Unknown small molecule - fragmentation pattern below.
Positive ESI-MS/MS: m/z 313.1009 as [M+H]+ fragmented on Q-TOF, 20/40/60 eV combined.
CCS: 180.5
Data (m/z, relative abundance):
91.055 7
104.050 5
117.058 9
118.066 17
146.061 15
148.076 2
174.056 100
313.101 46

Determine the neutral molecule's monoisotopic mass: 312.0932
Elemental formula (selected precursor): C17H17N2O2S+
Fragment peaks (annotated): 174.056 C10H8NO2+; 146.061 C9H8NO+; 118.066 C8H8N+; 117.058 C8H7N+; 104.050 C7H6N+; 91.055 C7H7+
What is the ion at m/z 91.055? C7H7+
The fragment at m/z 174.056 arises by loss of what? C7H9NS
Is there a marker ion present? 91.055 = benzyl/tropylium
Molecular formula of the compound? C17H16N2O2S
Index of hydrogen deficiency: 11
Structural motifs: amide, lactam, thioether, benzene ring
Structure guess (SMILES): CSc1cccc(NC(=O)c2ccc3c(c2)CCC(=O)N3)c1
